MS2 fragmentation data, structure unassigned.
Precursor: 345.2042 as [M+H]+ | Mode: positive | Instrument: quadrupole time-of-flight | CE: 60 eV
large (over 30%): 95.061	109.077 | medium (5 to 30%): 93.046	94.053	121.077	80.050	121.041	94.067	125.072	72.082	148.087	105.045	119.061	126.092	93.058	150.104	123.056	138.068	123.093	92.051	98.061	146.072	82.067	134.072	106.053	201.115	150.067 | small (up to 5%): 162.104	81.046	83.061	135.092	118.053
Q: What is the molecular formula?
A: C17H24N6O2
Q: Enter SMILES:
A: CCN1CCOC(CNC(=O)c2ccnnc2C)C1c1cnn(C)c1
Q: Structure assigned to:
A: N-{[(2S,3S)-4-ethyl-3-(1-methyl-1H-pyrazol-4-yl)morpholin-2-yl]methyl}-3-methylpyridazine-4-carboxamide
